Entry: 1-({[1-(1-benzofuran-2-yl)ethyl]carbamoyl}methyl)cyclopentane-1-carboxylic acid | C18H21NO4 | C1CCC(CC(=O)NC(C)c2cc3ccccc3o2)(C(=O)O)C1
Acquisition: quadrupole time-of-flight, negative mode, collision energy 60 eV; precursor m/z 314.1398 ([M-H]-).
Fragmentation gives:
strong (>30%): 117.0350 [C8H5O-] 119.0506 [C8H7O-] 152.0715 [C8H10NO2-]
medium (5-30%): 93.0343 [C6H5O-] 122.0249 [C6H4NO2-] 144.0447 [C9H6NO-] 160.0765 [C10H10NO-]
weak (<5%): 107.0498 [C7H7O-] 126.0932 [C7H12NO-] 143.0503 [C10H7O-]
Collision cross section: 180.2
